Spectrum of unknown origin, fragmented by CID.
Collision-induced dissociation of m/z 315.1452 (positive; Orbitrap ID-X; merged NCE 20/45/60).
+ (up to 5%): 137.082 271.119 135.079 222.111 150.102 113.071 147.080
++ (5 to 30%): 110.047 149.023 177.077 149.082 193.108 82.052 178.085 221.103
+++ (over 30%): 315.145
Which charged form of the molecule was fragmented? [M+H]+
Mass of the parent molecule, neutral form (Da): 314.1379
Molecular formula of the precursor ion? C16H19N4O3+
Fragment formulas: 271.119 C14H15N4O2+; 221.103 C10H13N4O2+; 193.108 C9H13N4O+; 178.085 C8H10N4O+; 177.077 C8H9N4O+; 149.082 C7H9N4+; 137.082 C6H9N4+; 135.079 C7H9N3+
Suggest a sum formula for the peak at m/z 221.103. C10H13N4O2+
Neutral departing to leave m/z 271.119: C2H4O
Identify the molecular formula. C16H18N4O3
How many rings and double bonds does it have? 10
Can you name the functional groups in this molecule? amide; benzene ring; morpholine; pyrimidine
What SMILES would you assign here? c1cccc(OCC(=O)Nc2cnc(N3CCOCC3)nc2)c1
So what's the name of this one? N-[2-(MORPHOLIN-4-YL)PYRIMIDIN-5-YL]-2-PHENOXYACETAMIDE
